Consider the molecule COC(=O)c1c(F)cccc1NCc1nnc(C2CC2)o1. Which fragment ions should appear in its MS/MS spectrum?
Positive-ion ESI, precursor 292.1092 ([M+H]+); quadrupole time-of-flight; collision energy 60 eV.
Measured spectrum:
150.0361	100	C8H5FNO+
95.0305	68	C6H4F+
75.0242	47
102.0348	37
123.0258	32	C7H4FO+
122.0411	16	C7H5FN+
90.0348	13
130.0296	12
117.0455	11
74.0165	10
148.0204	7	C8H3FNO+
110.0413	5	C6H5FN+
111.0562	4
83.0304	4
137.0514	3
149.0511	3
120.0258	3	C7H3FN+
148.0316	2
138.0366	2	C7H5FNO+
